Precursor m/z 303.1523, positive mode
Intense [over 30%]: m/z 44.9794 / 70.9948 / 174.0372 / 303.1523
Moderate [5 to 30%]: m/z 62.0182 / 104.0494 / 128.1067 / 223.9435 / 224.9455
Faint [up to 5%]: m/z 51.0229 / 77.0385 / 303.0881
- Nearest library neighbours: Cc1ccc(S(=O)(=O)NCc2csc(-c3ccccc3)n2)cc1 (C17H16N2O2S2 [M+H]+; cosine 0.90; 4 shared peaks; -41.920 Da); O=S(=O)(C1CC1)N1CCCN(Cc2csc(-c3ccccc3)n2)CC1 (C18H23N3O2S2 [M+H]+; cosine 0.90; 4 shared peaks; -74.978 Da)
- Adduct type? [M+H]+
- Formula: C17H22N2OS
- Annotated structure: CN(Cc1csc(-c2ccccc2)n1)CC1CCCCO1
- Title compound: methyl[(oxan-2-yl)methyl][(2-phenyl-1,3-thiazol-4-yl)methyl]amine
- Instrument: Orbitrap ID-X, MSn scans merged into one pseudo-MS2
- Collision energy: stepped or merged NCE 20/30/40/60
